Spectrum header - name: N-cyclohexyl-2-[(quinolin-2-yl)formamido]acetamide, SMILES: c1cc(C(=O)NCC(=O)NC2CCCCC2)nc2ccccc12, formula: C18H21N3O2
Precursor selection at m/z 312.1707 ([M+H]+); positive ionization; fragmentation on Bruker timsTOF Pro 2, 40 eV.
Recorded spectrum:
high: 128.050 / 156.045 / 185.071 | low: 146.061
